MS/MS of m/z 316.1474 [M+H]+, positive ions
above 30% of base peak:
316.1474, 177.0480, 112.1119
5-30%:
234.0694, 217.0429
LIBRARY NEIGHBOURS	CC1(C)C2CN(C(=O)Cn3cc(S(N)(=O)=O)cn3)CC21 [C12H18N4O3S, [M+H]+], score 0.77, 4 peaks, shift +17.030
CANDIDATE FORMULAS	C16H23ClFNO2 (0.0 ppm), C9H25N5O3S2 (+0.8 ppm), C17H21N3OS (-1.3 ppm), C11H24Cl2FN5 (+2.7 ppm), C18H22NO2P (+4.2 ppm); 16 CHNOPSFCl formulas within 5 ppm
FORMULA	C17H21N3OS
GROUPS	amide; secondary amine; benzene ring; thiazole
SMILES	O=C(CNC1CCCCC1)Nc1nc(-c2ccccc2)cs1
INSTRUMENT	Orbitrap ID-X
COLLISION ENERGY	NCE 20%
